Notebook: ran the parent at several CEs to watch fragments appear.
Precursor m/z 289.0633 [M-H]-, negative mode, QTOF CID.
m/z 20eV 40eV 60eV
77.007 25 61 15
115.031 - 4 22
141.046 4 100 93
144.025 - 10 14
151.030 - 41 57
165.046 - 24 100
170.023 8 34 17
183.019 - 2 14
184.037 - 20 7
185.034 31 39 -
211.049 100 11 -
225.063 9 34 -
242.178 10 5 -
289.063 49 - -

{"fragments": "225.063 C11H8F3N2-, 211.049 C10H6F3N2-, 185.034 C8H4F3N2-, 184.037 C9H5F3N-, 183.019 C8H2F3N2-, 170.023 C8H3F3N-, 141.046 C9H5N2-, 115.031 C7H3N2-", "formula": "C12H13F3N2OS", "smiles": "FC(F)(F)c1ccc(C#N)cc1NC(C)CS(C)=O"}
